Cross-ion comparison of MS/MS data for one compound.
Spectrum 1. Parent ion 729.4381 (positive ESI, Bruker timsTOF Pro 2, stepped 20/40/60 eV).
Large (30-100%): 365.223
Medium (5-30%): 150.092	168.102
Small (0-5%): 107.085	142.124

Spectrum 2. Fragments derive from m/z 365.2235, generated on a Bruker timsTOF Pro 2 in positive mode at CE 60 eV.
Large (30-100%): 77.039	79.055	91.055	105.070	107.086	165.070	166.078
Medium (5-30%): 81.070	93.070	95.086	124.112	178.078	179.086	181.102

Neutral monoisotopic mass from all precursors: 364.2154 from 729.4381 as [2M+H]+, 364.2162 from 365.2235 as [M+H]+.
FORMULA	C23H28N2O2
FRAGMENTS	from the [2M+H]+ precursor, 365.223 C23H29N2O2+, 168.102 C9H14NO2+, 150.092 C9H12NO+
SMILES	OCC1CC2CCC1N(C(=O)NCCc1cccc(-c3ccccc3)c1)C2
